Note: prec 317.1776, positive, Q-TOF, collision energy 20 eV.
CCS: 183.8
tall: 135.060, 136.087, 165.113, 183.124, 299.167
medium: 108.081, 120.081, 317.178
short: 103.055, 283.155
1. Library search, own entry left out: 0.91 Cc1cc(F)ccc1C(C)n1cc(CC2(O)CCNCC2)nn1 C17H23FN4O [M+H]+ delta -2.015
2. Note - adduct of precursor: [M+H]+
3. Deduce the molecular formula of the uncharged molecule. C17H21FN4O
4. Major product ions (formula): 299.167 C17H20FN4+, 183.124 C8H15N4O+, 165.113 C8H13N4+, 136.087 C7H10N3+, 135.060 C9H8F+
5. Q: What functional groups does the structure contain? alcohol; secondary amine; benzene ring; piperidine; aryl fluoride
6. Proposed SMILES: OC1(Cc2cn(C3CCc4c(F)cccc43)nn2)CCNCC1
